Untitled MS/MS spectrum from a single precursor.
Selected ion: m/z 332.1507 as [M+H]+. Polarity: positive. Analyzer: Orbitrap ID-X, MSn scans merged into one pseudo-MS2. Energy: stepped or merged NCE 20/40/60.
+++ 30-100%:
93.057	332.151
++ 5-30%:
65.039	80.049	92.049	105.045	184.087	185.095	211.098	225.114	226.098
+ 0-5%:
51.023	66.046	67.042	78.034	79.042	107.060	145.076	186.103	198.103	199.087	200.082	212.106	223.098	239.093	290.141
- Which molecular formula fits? C19H17N5O
- Candidate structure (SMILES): c12nc(-c3cccnc3)nc(C)c1CCC(=O)N2Cc1ccncc1
- Identify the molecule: 4-METHYL-2-(PYRIDIN-3-YL)-8-[(PYRIDIN-4-YL)METHYL]-5H,6H,7H,8H-PYRIDO[2,3-D]PYRIMIDIN-7-ONE
